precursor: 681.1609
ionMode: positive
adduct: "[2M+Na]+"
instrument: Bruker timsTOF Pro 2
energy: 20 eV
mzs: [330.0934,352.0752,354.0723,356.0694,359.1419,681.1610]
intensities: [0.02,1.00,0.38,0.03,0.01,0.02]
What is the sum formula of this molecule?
C15H20ClNO3S
Determine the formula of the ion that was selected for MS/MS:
C30H40Cl2N2NaO6S2+
IHD?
6
